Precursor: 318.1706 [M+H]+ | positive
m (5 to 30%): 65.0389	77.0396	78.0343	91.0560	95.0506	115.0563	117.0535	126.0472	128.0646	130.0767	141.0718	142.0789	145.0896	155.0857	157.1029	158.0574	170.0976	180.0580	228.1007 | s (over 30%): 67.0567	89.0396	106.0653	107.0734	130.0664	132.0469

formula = C18H23NO4
diagnostic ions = 77.0396 = phenyl
smiles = O=C(O)C1CCC(C(=O)Nc2cccc(COCC3CC3)c2)C1
instrument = Bruker timsTOF Pro 2
collision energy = 60 eV
ccs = 247.8
